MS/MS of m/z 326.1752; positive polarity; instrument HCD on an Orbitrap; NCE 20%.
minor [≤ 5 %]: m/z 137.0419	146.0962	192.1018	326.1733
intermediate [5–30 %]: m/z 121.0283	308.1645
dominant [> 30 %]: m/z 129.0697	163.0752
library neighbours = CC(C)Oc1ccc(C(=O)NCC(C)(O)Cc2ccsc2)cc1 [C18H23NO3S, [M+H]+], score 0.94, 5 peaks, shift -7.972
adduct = [M+H]+
candidate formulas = C20H23NO3 (+0.4 ppm), C15H26F3NOS (-2.4 ppm), C14H29Cl2N3O (-2.6 ppm), C15H24ClN5O (+3.0 ppm); 15 CHNOPSFCl formulas within 5 ppm
formula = C20H23NO3
rdbe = 10
smiles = CC(C)Oc1ccc(C(=O)NCC2(O)Cc3ccccc3C2)cc1
